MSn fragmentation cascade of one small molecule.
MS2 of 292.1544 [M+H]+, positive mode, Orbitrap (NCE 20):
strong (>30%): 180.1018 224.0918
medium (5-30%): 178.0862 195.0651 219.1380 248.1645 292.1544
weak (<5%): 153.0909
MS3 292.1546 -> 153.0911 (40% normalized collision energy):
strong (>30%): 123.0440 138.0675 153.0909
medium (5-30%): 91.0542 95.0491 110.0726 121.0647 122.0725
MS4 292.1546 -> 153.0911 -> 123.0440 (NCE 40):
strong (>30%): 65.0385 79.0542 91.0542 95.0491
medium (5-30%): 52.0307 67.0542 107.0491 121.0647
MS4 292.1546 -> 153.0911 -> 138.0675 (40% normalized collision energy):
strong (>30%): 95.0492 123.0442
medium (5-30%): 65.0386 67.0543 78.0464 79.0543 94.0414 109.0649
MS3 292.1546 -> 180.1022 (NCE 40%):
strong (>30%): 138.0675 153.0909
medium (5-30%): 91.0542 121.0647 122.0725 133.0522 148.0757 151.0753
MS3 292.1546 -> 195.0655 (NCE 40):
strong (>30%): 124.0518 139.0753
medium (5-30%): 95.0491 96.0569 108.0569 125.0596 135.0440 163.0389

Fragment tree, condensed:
C16H22NO4+ -(C7H9NO2)-> C9H13O2+ -(C2H6)-> C7H7O2+
C16H22NO4+ -(C7H9NO2)-> C9H13O2+ -(CH3)-> C8H10O2+
C16H22NO4+ -(C6H8O2)-> C10H14NO2+
C16H22NO4+ -(C6H11N)-> C10H11O4+
1. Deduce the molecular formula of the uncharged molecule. C16H21NO4
2. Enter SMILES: COc1cc(OC)cc(C(C(=O)O)N2CC=C(C)CC2)c1
